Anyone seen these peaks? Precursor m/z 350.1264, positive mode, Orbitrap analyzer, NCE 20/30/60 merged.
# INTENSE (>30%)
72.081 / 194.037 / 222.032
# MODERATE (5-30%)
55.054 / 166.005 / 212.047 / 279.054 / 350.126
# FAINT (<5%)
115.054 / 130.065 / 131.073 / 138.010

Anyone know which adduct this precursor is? [M+H]+
Which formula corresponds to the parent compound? C17H20ClN3O3
Substructure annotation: amide; lactam; benzene ring; piperazine; aryl chloride
Proposed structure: CC1(C)CNC(=O)CN1C(=O)c1cc(N2CCCC2=O)ccc1Cl
